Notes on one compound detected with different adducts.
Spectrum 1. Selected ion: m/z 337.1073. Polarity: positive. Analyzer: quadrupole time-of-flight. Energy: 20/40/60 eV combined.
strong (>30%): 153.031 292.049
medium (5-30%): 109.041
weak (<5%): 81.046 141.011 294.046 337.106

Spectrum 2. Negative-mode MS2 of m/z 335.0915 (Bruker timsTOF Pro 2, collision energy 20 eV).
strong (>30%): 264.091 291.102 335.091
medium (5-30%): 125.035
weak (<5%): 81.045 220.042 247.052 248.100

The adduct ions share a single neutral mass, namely 336.1000 from 337.1073 as [M+H]+; 336.0988 from 335.0915 as [M-H]-.
Q: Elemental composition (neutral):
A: C15H17ClN4O3
Q: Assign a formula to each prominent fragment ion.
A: from the [M-H]- precursor, 291.102 C14H16ClN4O-, 125.035 C5H5N2O2-
Q: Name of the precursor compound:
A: 5-({3-chloro-4-[(dimethylamino)methyl]phenyl}carbamoyl)-1-methyl-1H-pyrazole-3-carboxylic acid
Q: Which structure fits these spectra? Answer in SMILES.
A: CN(C)Cc1ccc(NC(=O)c2cc(C(=O)O)nn2C)cc1Cl
